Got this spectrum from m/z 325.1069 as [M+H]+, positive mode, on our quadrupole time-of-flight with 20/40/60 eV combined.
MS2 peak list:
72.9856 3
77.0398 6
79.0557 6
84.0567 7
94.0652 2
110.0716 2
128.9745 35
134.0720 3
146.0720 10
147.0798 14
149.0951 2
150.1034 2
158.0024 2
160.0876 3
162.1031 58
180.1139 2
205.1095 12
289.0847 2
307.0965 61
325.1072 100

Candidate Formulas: C11H17F5O5 (0.0 ppm), C10H18F2N6S2 (-1.9 ppm), C14H17ClN4O3 (+2.2 ppm), C12H16N6O3S (-2.6 ppm), C13H25O3PS2 (+4.2 ppm); 71 CHNOPSFCl formulas within 10 ppm
Formula: C14H17ClN4O3
Precursor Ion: C14H18ClN4O3+
Smiles: Cn1cnnc1C1CC(O)C(CNC(=O)c2ccc(Cl)o2)C1
